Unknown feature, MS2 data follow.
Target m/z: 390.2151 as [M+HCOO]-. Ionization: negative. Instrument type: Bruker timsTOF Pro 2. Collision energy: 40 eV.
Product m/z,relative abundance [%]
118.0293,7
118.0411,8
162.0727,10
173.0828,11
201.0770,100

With [M+HCOO]- as the ion type, we get M = 390.2151 - 44.9982 = 345.2169.
Within 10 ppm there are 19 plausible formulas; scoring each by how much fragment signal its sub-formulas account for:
C18H27N5O2 +1.2 ppm, 93%
C17H31NO6 +5.1 ppm, 82%
C18H32FNO2S +9.0 ppm, 88%
Fragment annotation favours C18H27N5O2, with a +1.2 ppm error and RDBE of 8.
Observed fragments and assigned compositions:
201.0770 C10H9N4O-, loss of C9H19NO3
173.0828 C9H9N4-, loss of C10H19NO4
118.0411 C6H4N3-, loss of C13H24N2O4
Q: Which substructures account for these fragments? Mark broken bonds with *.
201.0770 *C(=O)NCCCc1nnc2ccccn12
173.0828 *NCCCc1nnc2ccccn12
118.0411 *c1nnc2ccccn12
The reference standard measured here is 2,2,6,6-tetramethyl-N-(3-{[1,2,4]triazolo[4,3-a]pyridin-3-yl}propyl)morpholine-4-carboxamide, C18H27N5O2, CC1(C)CN(C(=O)NCCCc2nnc3ccccn23)CC(C)(C)O1.
